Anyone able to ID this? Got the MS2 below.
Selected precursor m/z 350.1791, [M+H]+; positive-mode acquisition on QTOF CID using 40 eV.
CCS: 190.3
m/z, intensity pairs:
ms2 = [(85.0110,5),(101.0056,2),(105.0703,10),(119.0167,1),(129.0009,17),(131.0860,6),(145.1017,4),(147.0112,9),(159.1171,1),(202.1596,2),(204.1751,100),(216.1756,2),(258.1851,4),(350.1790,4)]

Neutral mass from [M+H]+: 350.1791 - 1.0073 = 349.1718 Da.
Taking C19H27NO3S from the 39 candidates at 10 ppm (+1.9 ppm error, RDBE 7).
What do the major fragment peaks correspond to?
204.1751 C14H22N+, loss of C5H6O3S
147.0112 C5H7O3S+, loss of C14H21N
131.0860 C10H11+, loss of C9H17NO3S
129.0009 C5H5O2S+, loss of C14H23NO
105.0703 C8H9+, loss of C11H19NO3S
Interpreted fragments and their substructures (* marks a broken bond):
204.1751 *N1CCC(CCc2ccc(C)cc2)CC1
147.0112 *C(=O)C1CCS(=O)(=O)C1
131.0860 *C(*)CCc1ccc(C)cc1
105.0703 *Cc1ccc(C)cc1
Confirmed: Cc1ccc(CCC2CCN(C(=O)C3CCS(=O)(=O)C3)CC2)cc1 (C19H27NO3S).
